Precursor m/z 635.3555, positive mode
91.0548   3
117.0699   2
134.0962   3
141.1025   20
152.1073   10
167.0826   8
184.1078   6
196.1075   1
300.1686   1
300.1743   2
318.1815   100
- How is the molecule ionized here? [2M+H]+
- What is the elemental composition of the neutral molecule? C17H23N3O3
- Double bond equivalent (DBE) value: 8
- Predicted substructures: alcohol; urea; benzene ring
- Resolved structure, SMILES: CC(C)(C)c1cc(NC(=O)NC(CO)Cc2ccccc2)no1
- Give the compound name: 3-(5-tert-butyl-1,2-oxazol-3-yl)-1-(1-hydroxy-3-phenylpropan-2-yl)urea
- Which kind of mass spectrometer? Bruker timsTOF Pro 2
- CE: 20/40/60 eV combined
- CCS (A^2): 258.5
